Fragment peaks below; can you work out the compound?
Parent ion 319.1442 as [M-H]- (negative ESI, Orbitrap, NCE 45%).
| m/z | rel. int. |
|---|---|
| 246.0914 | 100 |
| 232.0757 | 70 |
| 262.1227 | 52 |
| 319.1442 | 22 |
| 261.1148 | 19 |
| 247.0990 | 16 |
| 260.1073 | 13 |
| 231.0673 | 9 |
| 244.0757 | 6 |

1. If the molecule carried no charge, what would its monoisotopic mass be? 320.1525
2. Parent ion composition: C20H19N2O2-
3. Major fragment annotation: 262.1227 C18H16NO-; 261.1148 C18H15NO-; 260.1073 C18H14NO-; 247.0990 C17H13NO-; 246.0914 C17H12NO-; 244.0757 C17H10NO-; 232.0757 C16H10NO-; 231.0673 C16H9NO-
4. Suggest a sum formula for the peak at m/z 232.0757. C16H10NO-
5. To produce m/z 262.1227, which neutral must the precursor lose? C2H3NO
6. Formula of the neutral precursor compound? C20H20N2O2
7. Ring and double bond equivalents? 12
8. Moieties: lactam, methoxy, benzene ring, indole
9. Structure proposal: COc1cccc(-c2[nH]c3ccccc3c2C2CCC(=O)N2C)c1
